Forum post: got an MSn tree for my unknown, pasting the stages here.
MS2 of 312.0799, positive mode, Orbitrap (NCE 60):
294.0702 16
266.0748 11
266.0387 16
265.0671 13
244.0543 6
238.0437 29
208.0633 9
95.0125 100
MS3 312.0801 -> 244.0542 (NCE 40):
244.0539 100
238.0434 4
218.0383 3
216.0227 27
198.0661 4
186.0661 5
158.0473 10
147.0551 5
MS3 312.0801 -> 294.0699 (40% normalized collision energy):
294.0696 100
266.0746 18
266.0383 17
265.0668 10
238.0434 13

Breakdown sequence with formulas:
C16H14N3O2S+ -(C4H4O)-> C12H10N3OS+
C16H14N3O2S+ -(H2O)-> C16H12N3OS+
Question: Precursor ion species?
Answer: [M+H]+
Question: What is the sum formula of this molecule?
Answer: C16H13N3O2S
Question: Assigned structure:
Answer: O=C(Nc1ccccc1-c1cn2c(n1)SCC2)c1ccco1
